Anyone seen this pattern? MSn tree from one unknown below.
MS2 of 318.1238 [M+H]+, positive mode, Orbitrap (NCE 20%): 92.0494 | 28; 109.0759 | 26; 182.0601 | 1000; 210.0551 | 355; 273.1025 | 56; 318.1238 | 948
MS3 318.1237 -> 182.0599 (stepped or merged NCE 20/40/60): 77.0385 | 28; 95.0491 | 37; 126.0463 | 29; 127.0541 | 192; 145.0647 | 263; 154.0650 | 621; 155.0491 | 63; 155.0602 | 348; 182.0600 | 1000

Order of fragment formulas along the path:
C19H16N3O2+ -(C7H8N2O)-> C12H8NO+
{"formula": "C19H15N3O2", "smiles": "O=C(CN1C(=O)c2cccc3cccc1c23)NCc1cccnc1", "name": "2-(2-oxobenzo[cd]indol-1(2H)-yl)-N-(3-pyridinylmethyl)acetamide"}
